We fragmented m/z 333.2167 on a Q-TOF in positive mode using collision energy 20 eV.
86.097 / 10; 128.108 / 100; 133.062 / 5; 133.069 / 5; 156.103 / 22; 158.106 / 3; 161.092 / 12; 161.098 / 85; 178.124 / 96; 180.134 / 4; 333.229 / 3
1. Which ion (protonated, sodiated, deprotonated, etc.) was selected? [M+H]+
2. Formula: C19H28N2O3
3. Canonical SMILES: CCOc1ccc(C2CC2NC(=O)C(NC(C)=O)C(C)(C)C)cc1
